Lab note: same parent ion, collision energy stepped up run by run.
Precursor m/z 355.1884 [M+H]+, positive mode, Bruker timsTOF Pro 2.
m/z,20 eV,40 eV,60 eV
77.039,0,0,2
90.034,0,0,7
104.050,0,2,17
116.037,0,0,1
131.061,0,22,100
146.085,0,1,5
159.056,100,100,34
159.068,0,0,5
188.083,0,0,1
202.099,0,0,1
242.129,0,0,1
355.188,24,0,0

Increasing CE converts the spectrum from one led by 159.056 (C9H7N2O+) to one led by 131.061 (C8H7N2+).
- Annotate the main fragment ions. 159.056 C9H7N2O+; 131.061 C8H7N2+
- What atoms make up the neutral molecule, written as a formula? C18H22N6O2
- Deduced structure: Cc1nc2cc(C(=O)N3CCC(c4nc(N(C)C)no4)CC3)ccc2[nH]1
